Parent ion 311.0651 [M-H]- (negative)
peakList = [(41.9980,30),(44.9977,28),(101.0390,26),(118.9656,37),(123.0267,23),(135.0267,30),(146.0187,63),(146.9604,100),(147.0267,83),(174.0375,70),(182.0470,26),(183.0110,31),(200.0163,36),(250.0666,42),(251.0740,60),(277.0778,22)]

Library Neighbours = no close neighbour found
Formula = C17H13FN2OS
Fragments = 200.0163 C11H6NOS-; 174.0375 C10H8NS-; 41.9980 CNO-
Rdbe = 12
Groups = amide, benzene ring, thiophene, aryl fluoride
Smiles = Nc1sc(-c2ccccc2)cc1C(=O)Nc1ccc(F)cc1
Instrument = Orbitrap ID-X
Collision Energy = NCE 60
